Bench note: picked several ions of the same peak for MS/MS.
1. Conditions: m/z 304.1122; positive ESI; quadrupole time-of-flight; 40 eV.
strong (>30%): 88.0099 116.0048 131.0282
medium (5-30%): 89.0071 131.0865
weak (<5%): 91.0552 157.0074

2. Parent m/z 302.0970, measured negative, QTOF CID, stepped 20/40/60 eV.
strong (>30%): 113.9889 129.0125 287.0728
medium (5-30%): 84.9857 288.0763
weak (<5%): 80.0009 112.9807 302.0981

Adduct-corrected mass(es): 303.1049 from 304.1122 as [M+H]+; 303.1043 from 302.0970 as [M-H]-.
Question: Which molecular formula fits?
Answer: C15H17N3O2S
Question: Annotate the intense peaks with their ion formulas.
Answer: from the [M-H]- precursor, 287.0728 C14H13N3O2S-, 129.0125 C4H5N2OS-, 113.9889 C3H2N2OS-, 84.9857 C2HN2S-
Question: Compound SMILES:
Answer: COc1cnc(NC(=O)NC2CCc3ccccc3C2)s1
Question: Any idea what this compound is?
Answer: 3-(5-methoxy-1,3-thiazol-2-yl)-1-(1,2,3,4-tetrahydronaphthalen-2-yl)urea
